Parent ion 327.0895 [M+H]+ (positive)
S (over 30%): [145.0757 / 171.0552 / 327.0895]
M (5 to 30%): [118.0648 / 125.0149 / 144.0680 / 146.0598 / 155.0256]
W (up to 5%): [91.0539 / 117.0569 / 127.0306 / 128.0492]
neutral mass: 326.0822
formula: C18H15ClN2O2
fragments: 171.0552 C10H7N2O+; 146.0598 C9H8NO+; 145.0757 C9H9N2+
smiles: COc1ccc(Cl)cc1CC(=O)Nc1cncc2ccccc12
instrument: Orbitrap ID-X
collision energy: stepped or merged NCE 15/20/45/60
